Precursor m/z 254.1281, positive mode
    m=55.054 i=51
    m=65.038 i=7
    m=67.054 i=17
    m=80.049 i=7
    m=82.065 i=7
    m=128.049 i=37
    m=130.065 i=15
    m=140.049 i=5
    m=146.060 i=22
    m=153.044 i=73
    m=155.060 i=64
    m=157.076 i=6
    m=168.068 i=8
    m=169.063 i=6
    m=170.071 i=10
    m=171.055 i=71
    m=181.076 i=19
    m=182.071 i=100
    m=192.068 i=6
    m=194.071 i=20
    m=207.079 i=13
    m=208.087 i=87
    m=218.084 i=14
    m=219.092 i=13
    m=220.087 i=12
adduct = [M+H]+
neutral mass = 253.1215
candidate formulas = C10H15F4N3 (+2.4 ppm), C15H15N3O (-2.7 ppm), C8H12FN9 (+3.4 ppm); 5 CHNOPSFCl formulas within 5 ppm
formula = C15H15N3O
fragments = 208.087 C13H10N3+, 182.071 C11H8N3+, 155.060 C10H7N2+, 153.044 C10H5N2+, 55.054 C4H7+
smiles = N#Cc1cc2ccccc2nc1N1CCC(O)CC1
instrument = Orbitrap ID-X
collision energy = NCE 60
